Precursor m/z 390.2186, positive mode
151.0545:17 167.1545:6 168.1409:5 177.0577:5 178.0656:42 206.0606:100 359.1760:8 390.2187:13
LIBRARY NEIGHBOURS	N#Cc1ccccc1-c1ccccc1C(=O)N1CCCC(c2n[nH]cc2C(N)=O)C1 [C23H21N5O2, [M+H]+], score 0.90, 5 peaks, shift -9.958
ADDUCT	[M+H]+
CANDIDATE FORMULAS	C17H27N9S (+0.8 ppm), C15H29FN7O2P (+2.3 ppm), C24H27N3O2 (+2.6 ppm), C21H31N3O2S (-6.1 ppm), C12H33FN7O2PS (-6.4 ppm); 63 CHNOPSFCl formulas within 10 ppm
FORMULA	C24H27N3O2
NAME	2'-cyano-N-({1-[(methylcarbamoyl)methyl]cyclohexyl}methyl)-[1,1'-biphenyl]-2-carboxamide
SMILES	CNC(=O)CC1(CNC(=O)c2ccccc2-c2ccccc2C#N)CCCCC1
INSTRUMENT	Bruker timsTOF Pro 2
COLLISION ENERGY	20/40/60 eV combined
CCS	191.8
